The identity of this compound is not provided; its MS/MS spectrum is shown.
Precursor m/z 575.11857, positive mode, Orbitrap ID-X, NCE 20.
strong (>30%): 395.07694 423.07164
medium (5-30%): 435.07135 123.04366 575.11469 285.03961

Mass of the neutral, [M+H]+ basis: 575.11857 - 1.0073 = 574.1113 Da
A 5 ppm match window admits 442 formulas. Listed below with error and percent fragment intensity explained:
C26H33Cl2O6PS +0.1 ppm, 100%
C30H13F3N8O2 -0.1 ppm, 100%
C26H18F4N4O7 +0.2 ppm, 100%
C25H19N8O7P -0.2 ppm, 100%
C30H22O12 +0.3 ppm, 100%
Tie-break: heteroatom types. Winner C30H22O12 (+0.3 ppm, RDBE 20); runner-up C30H13F3N8O2 needs more element kinds.
Identify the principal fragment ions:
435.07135 C23H15O9+, loss of C7H8O3
423.07164 C22H15O9+, loss of C8H8O3
395.07694 C21H15O8+, loss of C9H8O4
285.03961 C15H9O6+, loss of C15H14O6
123.04366 C7H7O2+, loss of C23H16O10
Proposed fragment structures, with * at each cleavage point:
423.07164 *Cc1c(O)cc2c(c1O*)C1(C(=O)O2)c2c(O)cc(O)cc2OC1c1ccc(O)c(O)c1
395.07694 *c1c(O)cc2c(c1*)C1(C(=O)O2)c2c(O)cc(O)cc2OC1c1ccc(O)c(O)c1
285.03961 *C(=O)C1(*)c2c(O)cc(O)cc2OC1c1ccc(O)c(O)c1
Everything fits C1(=O)Oc2cc(O)c3c(c2C12c1c(O)cc(O)cc1OC2c1ccc(O)c(O)c1)OC(c1ccc(O)c(O)c1)C(O)C3, a C30H22O12 molecule.
What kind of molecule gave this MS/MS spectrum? 2-arylbenzofuran flavonoids
